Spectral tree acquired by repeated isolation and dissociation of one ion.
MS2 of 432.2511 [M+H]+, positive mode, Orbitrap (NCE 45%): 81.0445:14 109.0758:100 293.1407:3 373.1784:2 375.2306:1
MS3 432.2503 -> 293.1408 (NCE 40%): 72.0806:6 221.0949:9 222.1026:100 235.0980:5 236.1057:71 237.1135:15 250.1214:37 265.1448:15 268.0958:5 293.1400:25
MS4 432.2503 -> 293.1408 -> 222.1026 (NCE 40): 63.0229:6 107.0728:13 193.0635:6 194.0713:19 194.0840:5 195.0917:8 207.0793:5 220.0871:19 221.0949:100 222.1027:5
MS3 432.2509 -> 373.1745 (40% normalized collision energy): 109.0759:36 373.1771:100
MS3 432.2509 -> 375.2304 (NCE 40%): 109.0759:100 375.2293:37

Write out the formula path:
C24H30N7O+ -(C7H13N3)-> C17H17N4O+
C24H30N7O+ -(C3H9N)-> C21H21N6O+
C24H30N7O+ -(C2H3NO)-> C22H27N6+
- Neutral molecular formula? C24H29N7O
- Structure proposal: CCN(CC)c1ccc(-c2nc3cc(C(=O)NC)ccc3n2Cc2ccn(CC)n2)cn1
- Give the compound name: CBP/p300-IN-3
